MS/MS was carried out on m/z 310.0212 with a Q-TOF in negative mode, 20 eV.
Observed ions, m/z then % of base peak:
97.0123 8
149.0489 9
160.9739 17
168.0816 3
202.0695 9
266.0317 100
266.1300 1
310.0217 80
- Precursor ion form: [M-H]-
- What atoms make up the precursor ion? C13H12NO4S2-
- Fragment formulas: 266.0317 C12H12NO2S2-; 160.9739 C5H5O2S2-; 149.0489 C8H7NO2-; 97.0123 C5H5S-
- Formula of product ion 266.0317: C12H12NO2S2-
- Elemental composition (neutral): C13H13NO4S2
- Unsaturation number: 8
- Suggested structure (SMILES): Cc1ccc(S(=O)(=O)Nc2c(C)cccc2C(=O)O)s1
